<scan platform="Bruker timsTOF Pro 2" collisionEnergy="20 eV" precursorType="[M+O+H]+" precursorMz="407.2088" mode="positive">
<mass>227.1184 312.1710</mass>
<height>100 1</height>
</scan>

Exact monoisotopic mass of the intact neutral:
390.2056
What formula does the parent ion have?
C23H27N4O3+
Fragment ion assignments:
227.1184 C14H15N2O+
Annotation, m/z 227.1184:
C14H15N2O+
Determine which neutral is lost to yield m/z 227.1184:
C9H12N2O2
Which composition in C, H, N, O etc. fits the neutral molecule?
C23H26N4O2
Sum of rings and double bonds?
13
What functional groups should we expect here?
amide, benzene ring, pyridine, pyrrolidine, pyrazole
Q: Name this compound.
3-({1-[1-(4-methylphenyl)-5-(propan-2-yl)-1H-pyrazole-4-carbonyl]pyrrolidin-3-yl}oxy)pyridine
What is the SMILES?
Cc1ccc(-n2ncc(C(=O)N3CCC(Oc4cccnc4)C3)c2C(C)C)cc1
